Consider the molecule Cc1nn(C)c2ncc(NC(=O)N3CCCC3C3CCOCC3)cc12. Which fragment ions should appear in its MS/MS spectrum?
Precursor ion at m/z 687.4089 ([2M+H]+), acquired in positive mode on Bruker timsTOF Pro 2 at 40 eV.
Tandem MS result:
high (30-100%): 344.209 [C18H26N5O2+]
mid (5-30%): 156.139 [C9H18NO+] 182.118 [C10H16NO2+] 189.078 [C9H9N4O+]
CCS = 261.2
